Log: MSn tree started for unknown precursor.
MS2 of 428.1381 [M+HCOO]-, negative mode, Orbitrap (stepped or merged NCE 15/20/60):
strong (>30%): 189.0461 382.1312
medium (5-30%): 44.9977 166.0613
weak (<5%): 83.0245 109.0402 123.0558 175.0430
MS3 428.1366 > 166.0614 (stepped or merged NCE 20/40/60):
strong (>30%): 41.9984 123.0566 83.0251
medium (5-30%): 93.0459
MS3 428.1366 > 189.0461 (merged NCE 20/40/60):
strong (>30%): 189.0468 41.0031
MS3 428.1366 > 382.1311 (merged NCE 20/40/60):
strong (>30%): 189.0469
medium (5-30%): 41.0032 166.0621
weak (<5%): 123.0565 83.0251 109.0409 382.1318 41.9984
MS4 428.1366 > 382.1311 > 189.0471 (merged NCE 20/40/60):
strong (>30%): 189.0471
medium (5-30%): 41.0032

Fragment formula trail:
C20H19FN5O5- -(C13H11FN2O3)-> C7H8N3O2-
C20H19FN5O5- -(CH2O2)-> C19H17FN5O3- -(C9H11N3O2)-> C10H6FN2O-
- Suggest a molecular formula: C19H18FN5O3
- Output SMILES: Cc1cc(=O)n(CC(=O)NCCn2nc(-c3ccc(F)cc3)ccc2=O)cn1
